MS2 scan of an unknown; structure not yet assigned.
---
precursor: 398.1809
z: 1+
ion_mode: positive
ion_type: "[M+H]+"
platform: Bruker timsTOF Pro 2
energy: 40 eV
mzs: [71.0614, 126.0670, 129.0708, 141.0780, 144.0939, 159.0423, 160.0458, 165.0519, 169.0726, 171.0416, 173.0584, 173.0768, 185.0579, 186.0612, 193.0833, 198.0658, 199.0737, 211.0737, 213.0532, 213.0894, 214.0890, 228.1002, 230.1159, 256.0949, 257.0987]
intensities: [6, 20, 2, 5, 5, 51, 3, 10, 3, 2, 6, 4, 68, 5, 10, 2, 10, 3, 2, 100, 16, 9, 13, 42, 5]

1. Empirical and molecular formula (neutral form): C18H22F3N5O2
2. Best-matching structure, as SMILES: CN(C)c1noc(CNC(=O)N2CCC(c3ccc(C(F)(F)F)cc3)CC2)n1
